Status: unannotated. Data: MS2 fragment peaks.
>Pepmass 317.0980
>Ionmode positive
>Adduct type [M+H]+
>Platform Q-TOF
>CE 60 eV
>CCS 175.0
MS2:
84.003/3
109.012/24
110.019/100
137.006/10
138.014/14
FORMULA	C13H20N2O3S2
GROUPS	amide; sulfone; secondary amine; piperazine; thiophene
NAME	1-[4-(methanesulfonylmethyl)-5-methylthiophene-2-carbonyl]-3-methylpiperazine
SMILES	Cc1sc(C(=O)N2CCNC(C)C2)cc1CS(C)(=O)=O
